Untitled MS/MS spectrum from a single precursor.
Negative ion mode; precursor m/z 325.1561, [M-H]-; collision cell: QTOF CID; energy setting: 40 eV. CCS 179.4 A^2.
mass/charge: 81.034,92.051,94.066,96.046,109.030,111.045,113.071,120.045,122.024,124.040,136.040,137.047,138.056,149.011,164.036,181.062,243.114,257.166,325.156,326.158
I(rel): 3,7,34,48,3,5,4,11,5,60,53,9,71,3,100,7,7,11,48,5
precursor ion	C19H21N2O3-
fragments	164.036 C8H6NO3-; 138.056 C7H8NO2-; 136.040 C7H6NO2-; 124.040 C6H6NO2-; 96.046 C5H6NO-
formula	C19H22N2O3
rdbe	10
groups	amide, benzene ring, pyridine
smiles	Cc1cc(O)cc(=O)n1CC(=O)NC1(C)CCCc2ccccc21
